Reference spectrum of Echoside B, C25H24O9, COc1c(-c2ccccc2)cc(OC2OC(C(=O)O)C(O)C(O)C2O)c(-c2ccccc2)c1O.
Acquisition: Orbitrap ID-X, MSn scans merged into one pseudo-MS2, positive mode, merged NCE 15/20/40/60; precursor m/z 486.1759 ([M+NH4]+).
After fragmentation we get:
above 30% of base peak: [215.0857 [C17H11+], 243.0806 [C18H11O+], 261.0910 [C18H13O2+], 293.1175 [C19H17O3+]]
5-30%: [155.0491, 183.0442 [C12H7O2+], 189.0700, 203.0857, 204.0935, 205.1014, 213.0701 [C17H9+], 233.0962 [C17H13O+], 242.0728 [C18H10O+], 278.0940 [C18H14O3+]]
below 5%: [115.0543, 190.0778, 202.0778, 214.0779 [C17H10+], 224.0623 [C18H8+], 231.0806 [C17H11O+]]
